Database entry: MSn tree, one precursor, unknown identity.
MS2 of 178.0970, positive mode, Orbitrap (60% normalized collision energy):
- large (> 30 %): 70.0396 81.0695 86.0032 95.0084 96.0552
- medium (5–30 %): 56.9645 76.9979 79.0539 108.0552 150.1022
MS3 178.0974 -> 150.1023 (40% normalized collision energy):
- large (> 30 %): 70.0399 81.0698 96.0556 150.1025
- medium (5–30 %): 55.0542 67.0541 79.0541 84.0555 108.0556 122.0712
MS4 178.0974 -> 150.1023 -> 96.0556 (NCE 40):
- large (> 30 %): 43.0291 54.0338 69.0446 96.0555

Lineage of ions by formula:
C9H12N3O+ -(CO)-> C8H12N3+ -(C4H6)-> C4H6N3+
{"adduct": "[M+H-H2O]+", "formula": "C9H13N3O2", "smiles": "O=C(O)C1CCC(c2ncn[nH]2)CC1"}
